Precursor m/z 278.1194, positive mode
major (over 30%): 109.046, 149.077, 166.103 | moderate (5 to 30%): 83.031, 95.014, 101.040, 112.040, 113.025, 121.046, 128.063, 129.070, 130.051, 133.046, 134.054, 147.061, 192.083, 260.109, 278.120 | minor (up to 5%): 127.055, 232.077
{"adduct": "[M+H]+", "neutral_mass": "277.1114", "candidate_formulas": "C15H16FNO3 (+2.5 ppm), C10H17ClFN5O (+5.6 ppm), C13H13F2N5 (-6.4 ppm); 22 CHNOPSFCl formulas within 10 ppm", "formula": "C15H16FNO3", "fragments": "166.103 C10H13FN+, 149.077 C10H10F+, 109.046 C7H6F+", "diagnostic_ions": "109.046 = fluorobenzyl", "smiles": "O=C(O)C1(C(=O)NCC2(c3ccccc3F)CC2)CC1", "instrument": "Bruker timsTOF Pro 2", "collision_energy": "20/40/60 eV combined", "ccs": "160.5"}
